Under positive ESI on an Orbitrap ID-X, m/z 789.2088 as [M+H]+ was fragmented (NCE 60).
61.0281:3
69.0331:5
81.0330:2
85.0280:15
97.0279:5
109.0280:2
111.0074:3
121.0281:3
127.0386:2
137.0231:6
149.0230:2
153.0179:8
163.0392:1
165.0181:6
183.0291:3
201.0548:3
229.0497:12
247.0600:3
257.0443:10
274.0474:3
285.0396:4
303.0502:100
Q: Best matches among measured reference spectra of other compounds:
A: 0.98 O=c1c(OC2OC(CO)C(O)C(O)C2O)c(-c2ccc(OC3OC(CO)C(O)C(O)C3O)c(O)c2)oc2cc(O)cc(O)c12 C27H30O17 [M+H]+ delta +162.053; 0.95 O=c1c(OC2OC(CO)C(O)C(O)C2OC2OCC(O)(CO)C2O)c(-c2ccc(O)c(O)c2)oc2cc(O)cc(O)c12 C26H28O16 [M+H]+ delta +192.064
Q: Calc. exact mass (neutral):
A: 788.2011
Q: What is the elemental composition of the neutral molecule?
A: C33H40O22
Q: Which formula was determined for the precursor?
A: C33H41O22+
Q: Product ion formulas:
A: 303.0502 C15H11O7+; 257.0443 C14H9O5+; 85.0280 C4H5O2+
Q: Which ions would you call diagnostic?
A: 153.0179 = flavonoid A-ring RDA ion (1,3A+)
Q: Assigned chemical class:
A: Flavonoid glycosides
Q: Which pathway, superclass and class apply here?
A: Shikimates and Phenylpropanoids; Flavonoids
Q: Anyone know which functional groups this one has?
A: phenol, alcohol, glycoside, benzene ring
Q: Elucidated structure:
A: O=c1c(OC2OC(CO)C(O)C(O)C2OC2OC(CO)C(O)C(O)C2OC2OC(CO)C(O)C(O)C2O)c(-c2ccc(O)c(O)c2)oc2cc(O)cc(O)c12
Q: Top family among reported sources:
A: Fabaceae
